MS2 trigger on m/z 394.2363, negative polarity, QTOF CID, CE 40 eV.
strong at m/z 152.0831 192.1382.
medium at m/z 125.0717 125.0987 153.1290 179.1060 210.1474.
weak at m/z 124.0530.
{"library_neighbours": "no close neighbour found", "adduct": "[M+HCOO]-", "candidate_formulas": "C17H36NO4P (-0.3 ppm), C19H31N3O3 (+4.5 ppm), C16H35N3O3S (-5.2 ppm), C14H32ClN7O (+6.9 ppm); 16 CHNOPSFCl formulas within 10 ppm", "formula": "C19H31N3O3", "fragments": "192.1382 C12H18NO-, 179.1060 C11H15O2-, 153.1290 C10H17O-, 152.0831 C7H10N3O-, 125.0987 C8H13O-, 125.0717 C6H9N2O-", "smiles": "CCc1nn(C)c(OC)c1CNC(=O)C1CC(O)(C2CCCCC2)C1"}
